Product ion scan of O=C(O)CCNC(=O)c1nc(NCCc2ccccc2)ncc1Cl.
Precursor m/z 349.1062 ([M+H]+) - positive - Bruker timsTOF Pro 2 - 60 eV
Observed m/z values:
mz,intensity,formula
77.0384,62,C6H5+
79.0543,41,C6H7+
103.0544,42,C8H7+
105.0707,100,C8H9+
128.0013,5,C4H3ClN3+
130.0668,10,
140.0035,5,C5H3ClN3+
155.0576,2,
Collision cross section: 182.9
